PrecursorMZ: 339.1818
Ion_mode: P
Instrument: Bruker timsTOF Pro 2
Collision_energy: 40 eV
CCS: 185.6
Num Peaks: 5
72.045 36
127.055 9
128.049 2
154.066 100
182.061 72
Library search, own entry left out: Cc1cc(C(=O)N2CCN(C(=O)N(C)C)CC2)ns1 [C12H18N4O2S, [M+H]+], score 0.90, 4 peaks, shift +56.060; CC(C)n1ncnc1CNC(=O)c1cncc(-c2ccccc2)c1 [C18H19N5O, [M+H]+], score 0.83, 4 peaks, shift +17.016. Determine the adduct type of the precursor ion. [M+H]+. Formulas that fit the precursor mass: C19H22N4O2 (+0.7 ppm), C15H27FO7 (+1.3 ppm), C13H28Cl2N6 (-2.1 ppm), C11H26N6O4S (+2.7 ppm), C11H27ClN8S (-6.7 ppm); 38 CHNOPSFCl formulas within 10 ppm. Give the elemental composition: C19H22N4O2. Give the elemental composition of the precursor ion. C19H23N4O2+. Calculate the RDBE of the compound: 11. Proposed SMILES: CN(C)C(=O)N1CCN(C(=O)c2cncc(-c3ccccc3)c2)CC1. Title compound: N,N-dimethyl-4-(5-phenylpyridine-3-carbonyl)piperazine-1-carboxamide.
